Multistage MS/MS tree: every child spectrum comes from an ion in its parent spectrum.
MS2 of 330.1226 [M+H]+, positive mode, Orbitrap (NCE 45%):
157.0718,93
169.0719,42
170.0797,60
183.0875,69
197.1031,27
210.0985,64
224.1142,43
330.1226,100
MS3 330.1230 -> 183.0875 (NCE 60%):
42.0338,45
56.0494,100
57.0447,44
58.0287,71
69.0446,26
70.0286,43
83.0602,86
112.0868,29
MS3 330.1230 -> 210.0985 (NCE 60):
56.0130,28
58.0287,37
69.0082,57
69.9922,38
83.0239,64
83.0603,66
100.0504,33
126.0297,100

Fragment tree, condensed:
C12H20N5O4S+ -(C5H9NO2S)-> C7H11N4O2+
C12H20N5O4S+ -(C4H8O2S)-> C8H12N5O2+
FORMULA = C12H19N5O4S
SMILES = COc1nc(OC)nc(N2CCN(S(=O)(=O)C3CC3)CC2)n1
